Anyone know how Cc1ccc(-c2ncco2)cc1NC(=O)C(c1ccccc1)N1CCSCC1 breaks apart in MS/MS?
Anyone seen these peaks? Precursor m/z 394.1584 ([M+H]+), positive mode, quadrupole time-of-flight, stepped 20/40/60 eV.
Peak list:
394.159 = 63; 291.113 = 26; 263.118 = 15; 213.067 = 32; 194.084 = 9; 192.085 = 100; 185.072 = 60; 164.054 = 25; 158.061 = 6; 136.022 = 13;
130.066 = 6; 91.055 = 5
Ion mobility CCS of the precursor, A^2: 200.1
